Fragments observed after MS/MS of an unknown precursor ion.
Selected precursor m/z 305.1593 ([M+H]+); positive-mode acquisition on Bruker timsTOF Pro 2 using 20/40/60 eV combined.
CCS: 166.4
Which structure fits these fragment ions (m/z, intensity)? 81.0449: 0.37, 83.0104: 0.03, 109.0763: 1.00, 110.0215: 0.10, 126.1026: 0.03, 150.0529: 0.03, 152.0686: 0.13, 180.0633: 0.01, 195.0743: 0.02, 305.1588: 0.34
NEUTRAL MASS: 304.1511
FRAGMENTS: 152.0686 C6H9F3N+; 110.0215 C3H3F3N+; 109.0763 C6H9N2+; 83.0104 C2H2F3+; 81.0449 C4H5N2+
FORMULA: C13H19F3N4O
RDBE: 5
SMILES: CCn1ccc(CNC(=O)C2CCN(CC(F)(F)F)C2)n1
NAME: N-[(1-ethyl-1H-pyrazol-3-yl)methyl]-1-(2,2,2-trifluoroethyl)pyrrolidine-3-carboxamide
